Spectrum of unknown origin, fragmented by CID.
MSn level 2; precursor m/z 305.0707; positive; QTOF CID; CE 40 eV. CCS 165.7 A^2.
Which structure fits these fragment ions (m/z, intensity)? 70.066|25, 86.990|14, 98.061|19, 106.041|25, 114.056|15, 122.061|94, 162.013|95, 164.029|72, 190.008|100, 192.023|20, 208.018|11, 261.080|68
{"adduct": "[M+H]+", "formula": "C13H12N4O3S", "smiles": "C(=O)(c1cnc(-c2ncccn2)s1)N1CCCC1C(=O)O"}
